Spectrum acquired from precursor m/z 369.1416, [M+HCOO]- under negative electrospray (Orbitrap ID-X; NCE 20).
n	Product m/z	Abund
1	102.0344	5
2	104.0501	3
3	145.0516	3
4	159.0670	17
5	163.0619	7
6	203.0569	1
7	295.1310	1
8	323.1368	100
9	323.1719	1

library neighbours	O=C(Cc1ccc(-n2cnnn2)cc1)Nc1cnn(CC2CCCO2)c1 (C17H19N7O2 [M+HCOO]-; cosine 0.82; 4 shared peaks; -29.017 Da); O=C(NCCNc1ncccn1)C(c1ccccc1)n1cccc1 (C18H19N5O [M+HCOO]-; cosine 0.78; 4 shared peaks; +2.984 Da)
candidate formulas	C10H16F4N8 (0.0 ppm), C13H26FN2O2PS (-0.8 ppm), C15H16N8O (-4.0 ppm); 20 CHNOPSFCl formulas within 5 ppm
formula	C15H16N8O
fragments	323.1368 C15H15N8O-; 163.0619 C7H7N4O-; 159.0670 C8H7N4-
smiles	O=C(Cn1nnc(-c2ccccc2)n1)NC1CCc2ncnn2C1
